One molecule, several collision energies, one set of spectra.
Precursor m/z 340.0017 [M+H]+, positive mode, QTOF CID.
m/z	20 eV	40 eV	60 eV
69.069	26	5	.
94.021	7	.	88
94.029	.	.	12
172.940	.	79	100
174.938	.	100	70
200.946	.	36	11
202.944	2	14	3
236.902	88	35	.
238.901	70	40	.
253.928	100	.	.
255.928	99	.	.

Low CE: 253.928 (C6H6BrFNO2S+) most intense. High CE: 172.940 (C6H3BrF+) most intense.
Fragments: 253.928 C6H6BrFNO2S+; 236.902 C6H3BrFO2S+; 172.940 C6H3BrF+; 94.021 C6H3F+; 69.069 C5H9+
Formula: C11H15BrFNO3S
Smiles: CC(C)C(CO)NS(=O)(=O)c1cc(Br)ccc1F
Name: 5-bromo-2-fluoro-N-[(2S)-1-hydroxy-3-methylbutan-2-yl]benzene-1-sulfonamide
